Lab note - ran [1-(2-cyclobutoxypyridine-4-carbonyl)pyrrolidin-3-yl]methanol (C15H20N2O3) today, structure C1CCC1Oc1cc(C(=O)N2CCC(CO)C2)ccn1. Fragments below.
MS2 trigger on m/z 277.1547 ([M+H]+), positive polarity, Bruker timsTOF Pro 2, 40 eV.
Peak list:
223.1081 512 C11H15N2O3+
205.0983 85 C11H13N2O2+
195.1141 21 C10H15N2O2+
163.0509 27 C8H7N2O2+
151.0510 21 C7H7N2O2+
128.0711 101 C6H10NO2+
124.0401 34 C6H6NO2+
122.0243 999 C6H4NO2+
100.0766 79 C5H10NO+
96.0452 129 C5H6NO+
94.0295 288 C5H4NO+
84.0820 63 C5H10N+
82.0658 29 C5H8N+
78.0346 27 C5H4N+
